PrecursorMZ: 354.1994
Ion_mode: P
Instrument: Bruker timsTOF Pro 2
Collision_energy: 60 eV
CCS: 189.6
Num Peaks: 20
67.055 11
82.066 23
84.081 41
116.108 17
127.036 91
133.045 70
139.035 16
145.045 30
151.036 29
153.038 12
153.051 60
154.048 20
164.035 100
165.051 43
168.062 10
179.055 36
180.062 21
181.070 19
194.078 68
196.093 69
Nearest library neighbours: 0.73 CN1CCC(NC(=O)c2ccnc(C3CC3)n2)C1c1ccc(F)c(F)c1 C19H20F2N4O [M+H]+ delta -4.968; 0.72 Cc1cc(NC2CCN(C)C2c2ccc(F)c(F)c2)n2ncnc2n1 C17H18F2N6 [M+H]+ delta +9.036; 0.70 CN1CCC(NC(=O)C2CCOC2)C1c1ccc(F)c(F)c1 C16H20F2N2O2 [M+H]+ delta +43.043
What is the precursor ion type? [M+H]+
Formula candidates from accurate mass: C18H25F2N3O2 (+1.8 ppm), C23H28ClN (+3.1 ppm), C18H28FN3OS (-4.5 ppm), C20H32ClNS (-6.4 ppm); 36 CHNOPSFCl formulas within 10 ppm
Based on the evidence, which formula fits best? C18H25F2N3O2
Fragment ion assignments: 196.093 C11H12F2N+, 133.045 C9H6F+, 127.036 C7H5F2+
Suggested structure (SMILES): COCC1CCN(C(=O)NC2CCN(C)C2c2ccc(F)c(F)c2)C1
